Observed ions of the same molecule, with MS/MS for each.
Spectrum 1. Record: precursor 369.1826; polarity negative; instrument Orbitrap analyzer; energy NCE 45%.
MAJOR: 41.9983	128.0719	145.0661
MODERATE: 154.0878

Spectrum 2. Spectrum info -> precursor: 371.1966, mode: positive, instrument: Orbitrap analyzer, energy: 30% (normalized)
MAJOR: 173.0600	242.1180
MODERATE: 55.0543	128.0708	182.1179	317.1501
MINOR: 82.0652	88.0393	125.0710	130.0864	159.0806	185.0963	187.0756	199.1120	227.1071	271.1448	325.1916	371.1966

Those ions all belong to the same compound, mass 370.1899 from 369.1826 as [M-H]-, 370.1893 from 371.1966 as [M+H]+.
Formula: C21H26N2O4
Fragments: from the [M+H]+ precursor, 317.1501 C17H21N2O4+, 242.1180 C15H16NO2+, 173.0600 C11H9O2+, 128.0708 C6H10NO2+, 55.0543 C4H7+
Smiles: Cc1cc2occ(C(=O)NC3CC(N(CC(=O)O)CC4CC4)C3)c2cc1C
